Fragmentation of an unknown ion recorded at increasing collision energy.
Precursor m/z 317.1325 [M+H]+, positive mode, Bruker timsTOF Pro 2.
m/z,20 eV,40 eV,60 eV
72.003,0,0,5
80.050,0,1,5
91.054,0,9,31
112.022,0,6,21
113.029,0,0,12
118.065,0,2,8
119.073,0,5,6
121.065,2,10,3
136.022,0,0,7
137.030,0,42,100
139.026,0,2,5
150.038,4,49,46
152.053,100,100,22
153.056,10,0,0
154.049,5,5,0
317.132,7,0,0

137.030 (C7H7NS+) becomes the base peak at high energy, while 152.053 (C8H10NS+) holds that role at low energy.
- Exercise: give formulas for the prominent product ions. 152.053 C8H10NS+, 150.038 C8H8NS+, 137.030 C7H7NS+, 113.029 C5H7NS+, 112.022 C5H6NS+, 91.054 C7H7+
- Best-fit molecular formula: C17H20N2O2S
- Which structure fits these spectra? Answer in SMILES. COc1ccccc1CC(=O)NC(c1nc(C)cs1)C1CC1
